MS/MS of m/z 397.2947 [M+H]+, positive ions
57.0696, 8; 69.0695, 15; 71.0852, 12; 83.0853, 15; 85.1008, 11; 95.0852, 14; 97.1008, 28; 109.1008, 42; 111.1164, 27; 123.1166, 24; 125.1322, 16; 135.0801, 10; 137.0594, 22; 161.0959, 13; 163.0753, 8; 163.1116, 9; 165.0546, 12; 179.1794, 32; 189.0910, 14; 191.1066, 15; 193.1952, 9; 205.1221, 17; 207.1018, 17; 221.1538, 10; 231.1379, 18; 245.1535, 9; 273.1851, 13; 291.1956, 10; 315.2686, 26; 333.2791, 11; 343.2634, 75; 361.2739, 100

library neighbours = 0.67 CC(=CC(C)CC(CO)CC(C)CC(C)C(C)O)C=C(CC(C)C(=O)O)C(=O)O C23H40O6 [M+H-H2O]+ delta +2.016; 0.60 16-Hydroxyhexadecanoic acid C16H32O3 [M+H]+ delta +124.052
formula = C23H40O5
smiles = CCC(C)CC(C)CC(CO)CC(C)C=C(C)C=C(CC(C)C(=O)O)C(=O)O
name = Radiclonic acid
instrument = Orbitrap ID-X
collision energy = NCE 20
